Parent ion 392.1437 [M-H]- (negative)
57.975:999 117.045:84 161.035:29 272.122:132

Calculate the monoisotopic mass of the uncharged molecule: 393.1511
Suggest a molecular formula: C22H23N3O2S
Assign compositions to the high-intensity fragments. 272.122 C15H18N3S-, 57.975 CNS-
What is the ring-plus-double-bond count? 13
Proposed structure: Cc1cccc(NC2=NC(=S)N(c3cccc(C(=O)O)c3)C23CCCCC3)c1
Instrument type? Orbitrap ID-X
CE: 60% (normalized)
